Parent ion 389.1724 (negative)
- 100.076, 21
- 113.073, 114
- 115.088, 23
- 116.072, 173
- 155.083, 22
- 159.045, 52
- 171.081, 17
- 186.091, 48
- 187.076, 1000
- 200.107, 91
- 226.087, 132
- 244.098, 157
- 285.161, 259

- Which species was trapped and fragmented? [M+HCOO]-
- So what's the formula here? C19H24N2O4
- Enter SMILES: CCCNC(=O)CNC(=O)COc1ccc2oc3c(c2c1)CCCC3
- Instrument: Bruker timsTOF Pro 2
- Which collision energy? 40 eV
- CCS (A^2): 193.0
